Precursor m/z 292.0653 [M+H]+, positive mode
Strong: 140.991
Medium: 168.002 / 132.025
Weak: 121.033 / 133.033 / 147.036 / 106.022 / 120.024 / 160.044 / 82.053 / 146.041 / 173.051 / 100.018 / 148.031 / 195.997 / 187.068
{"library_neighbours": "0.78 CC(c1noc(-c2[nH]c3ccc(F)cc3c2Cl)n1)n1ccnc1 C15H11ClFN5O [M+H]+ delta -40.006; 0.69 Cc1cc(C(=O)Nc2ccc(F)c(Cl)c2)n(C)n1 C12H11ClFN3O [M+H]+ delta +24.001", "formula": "C14H11ClFN3O", "rdbe": "10", "smiles": "Fc1ccc2[nH]c(-c3nc(CC4CC4)no3)c(Cl)c2c1", "instrument": "Bruker timsTOF Pro 2", "collision_energy": "60 eV"}
